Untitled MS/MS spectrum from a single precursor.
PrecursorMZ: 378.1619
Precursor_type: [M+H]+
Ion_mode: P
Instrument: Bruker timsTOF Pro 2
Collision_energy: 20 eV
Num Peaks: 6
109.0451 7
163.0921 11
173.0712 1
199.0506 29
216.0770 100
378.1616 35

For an [M+H]+ ion, the uncharged species has mass 378.1619 - 1.0073 = 377.1546 Da.
formula_candidates=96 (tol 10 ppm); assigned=C22H20FN3O2; error=+1.8 ppm; rdbe=14
Main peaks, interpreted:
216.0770 C11H10N3O2+, loss of C11H11F
199.0506 C11H7N2O2+, loss of C11H14FN
163.0921 C11H12F+, loss of C11H9N3O2
109.0451 C7H6F+, loss of C15H15N3O2; fluorobenzyl
Each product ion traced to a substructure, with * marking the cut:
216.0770 *NC(=O)c1cccc(Oc2cnccn2)c1
199.0506 *C(=O)c1cccc(Oc2cnccn2)c1
163.0921 *C1(Cc2cccc(F)c2)CCC1
109.0451 *Cc1cccc(F)c1
Identification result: N-{1-[(3-fluorophenyl)methyl]cyclobutyl}-3-(pyrazin-2-yloxy)benzamide (C22H20FN3O2) with SMILES O=C(NC1(Cc2cccc(F)c2)CCC1)c1cccc(Oc2cnccn2)c1.
